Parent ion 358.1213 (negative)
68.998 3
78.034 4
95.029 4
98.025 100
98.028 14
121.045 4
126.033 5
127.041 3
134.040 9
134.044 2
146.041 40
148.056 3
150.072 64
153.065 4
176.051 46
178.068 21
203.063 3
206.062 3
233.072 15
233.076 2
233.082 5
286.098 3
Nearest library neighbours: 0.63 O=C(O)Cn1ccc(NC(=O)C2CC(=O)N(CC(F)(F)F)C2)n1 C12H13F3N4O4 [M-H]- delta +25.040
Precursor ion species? [M-H]-
So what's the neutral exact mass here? 359.1281
Best-fit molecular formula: C18H18FN3O4
Structure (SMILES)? N1(C(=O)C2CCN(c3ccc(F)cc3)C2=O)CC(c2cc(CO)on2)C1
Instrument: Bruker timsTOF Pro 2
Collision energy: 40 eV
CCS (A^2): 189.0
